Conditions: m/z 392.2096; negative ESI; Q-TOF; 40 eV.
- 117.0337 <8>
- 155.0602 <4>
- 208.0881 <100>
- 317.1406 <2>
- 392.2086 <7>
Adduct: [M-H]-
Candidate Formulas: C22H27N5O2 (+1.0 ppm), C14H28F5N5O2 (+1.4 ppm), C21H31NO6 (+4.4 ppm), C18H33ClFN3O3 (-6.5 ppm), C20H37Cl2NO2 (-8.3 ppm); 44 CHNOPSFCl formulas within 10 ppm
Formula: C22H27N5O2
Fragments: 208.0881 C13H10N3-
Smiles: C(c1ccccc1)n1ncc2cc(C(=O)NCC3(N(C)C)CCOCC3)cnc21
